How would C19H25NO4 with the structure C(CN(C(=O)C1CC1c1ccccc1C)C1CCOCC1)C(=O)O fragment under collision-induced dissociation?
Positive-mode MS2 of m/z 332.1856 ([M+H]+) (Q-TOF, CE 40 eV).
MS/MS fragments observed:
```
m/z 85.0657 intensidad 3 = C5H9O+
m/z 91.0547 intensidad 13 = C7H7+
m/z 102.0557 intensidad 7 = C4H8NO2+
m/z 105.0700 intensidad 2 = C8H9+
m/z 114.0926 intensidad 4 = C6H12NO+
m/z 115.0547 intensidad 17 = C9H7+
m/z 116.0626 intensidad 14 = C9H8+
m/z 129.0707 intensidad 5 = C10H9+
m/z 131.0863 intensidad 64 = C10H11+
m/z 141.0705 intensidad 100 = C11H9+
m/z 144.0575 intensidad 87 = C10H8O+
m/z 159.0817 intensidad 76 = C11H11O+
m/z 169.0764 intensidad 7
m/z 174.1129 intensidad 20 = C8H16NO3+
```
CCS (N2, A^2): 179.2
